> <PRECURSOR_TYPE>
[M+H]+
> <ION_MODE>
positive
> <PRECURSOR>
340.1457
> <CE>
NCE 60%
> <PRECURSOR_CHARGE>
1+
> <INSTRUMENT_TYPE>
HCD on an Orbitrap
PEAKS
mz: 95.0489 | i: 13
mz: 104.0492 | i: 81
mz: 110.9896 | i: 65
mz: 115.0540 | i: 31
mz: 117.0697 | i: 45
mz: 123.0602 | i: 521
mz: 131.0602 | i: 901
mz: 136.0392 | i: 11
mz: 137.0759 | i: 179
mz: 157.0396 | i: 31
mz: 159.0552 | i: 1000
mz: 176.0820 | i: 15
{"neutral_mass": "339.1383", "candidate_formulas": "C19H18FN3O2 (+0.3 ppm), C11H20ClF2N7O (-0.5 ppm), C10H21N5O8 (-1.7 ppm), C13H24Cl2FN5 (-2.5 ppm); 26 CHNOPSFCl formulas within 5 ppm", "formula": "C19H18FN3O2", "groups": "amide, benzene ring, furan, aryl fluoride", "smiles": "Cc1cc(CCC(=O)NCc2nccnc2-c2ccoc2)ccc1F"}
